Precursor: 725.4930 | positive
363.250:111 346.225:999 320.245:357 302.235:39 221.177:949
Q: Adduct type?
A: [2M+H]+
Q: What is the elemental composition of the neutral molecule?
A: C18H30N6O2
Q: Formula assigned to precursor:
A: C36H61N12O4+
Q: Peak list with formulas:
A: 363.250 C18H31N6O2+, 346.225 C18H28N5O2+, 320.245 C17H30N5O+, 302.235 C17H28N5+, 221.177 C12H21N4+
Q: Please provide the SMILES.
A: CCCC(NC(N)=O)C(=O)N1CCCC(c2nnc3n2CCCCC3)C1
Q: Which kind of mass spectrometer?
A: Bruker timsTOF Pro 2
Q: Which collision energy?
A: 60 eV
Q: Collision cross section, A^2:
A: 262.2
